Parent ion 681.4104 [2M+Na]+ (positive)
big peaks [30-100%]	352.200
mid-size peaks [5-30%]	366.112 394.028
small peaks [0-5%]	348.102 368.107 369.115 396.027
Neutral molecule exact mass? 329.2103. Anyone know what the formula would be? C19H27N3O2. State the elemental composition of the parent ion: C38H54N6NaO4+. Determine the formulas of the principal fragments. 352.200 C19H27N3NaO2+. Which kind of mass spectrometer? Bruker timsTOF Pro 2. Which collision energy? 20/40/60 eV combined. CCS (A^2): 258.7.
